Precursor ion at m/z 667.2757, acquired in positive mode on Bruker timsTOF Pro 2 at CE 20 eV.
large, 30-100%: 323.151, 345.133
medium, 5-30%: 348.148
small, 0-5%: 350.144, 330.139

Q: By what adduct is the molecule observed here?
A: [2M+Na]+
Q: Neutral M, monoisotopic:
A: 322.1430
Q: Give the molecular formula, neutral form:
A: C18H18N4O2
Q: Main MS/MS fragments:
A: 345.133 C18H18N4NaO2+
